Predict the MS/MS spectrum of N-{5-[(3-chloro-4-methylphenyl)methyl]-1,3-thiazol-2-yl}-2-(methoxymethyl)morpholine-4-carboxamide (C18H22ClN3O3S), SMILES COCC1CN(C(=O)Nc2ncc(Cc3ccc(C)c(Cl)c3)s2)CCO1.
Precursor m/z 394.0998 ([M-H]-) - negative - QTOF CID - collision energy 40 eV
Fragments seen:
# Dominant [30-100%]
237.0261 [C11H10ClN2S-], 203.0382, 198.0900, 97.9950 [C3H2N2S-]
# Intermediate [5-30%]
394.0978 [C18H21ClN3O3S-], 210.0145 [C10H9ClNS-]
# Minor [0-5%]
199.0861, 124.0539, 124.0506, 73.0287 [C3H5O2-]
